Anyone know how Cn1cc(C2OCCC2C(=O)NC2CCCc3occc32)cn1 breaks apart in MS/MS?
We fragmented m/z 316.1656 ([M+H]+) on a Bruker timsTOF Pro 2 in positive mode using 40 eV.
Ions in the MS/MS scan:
intense (30-100%) | 121.0654
moderate (5-30%) | 77.0390,91.0549,93.0703,103.0547,135.0919,153.1026,196.1086
faint (0-5%) | 94.0653,95.0608,110.0715,123.0898
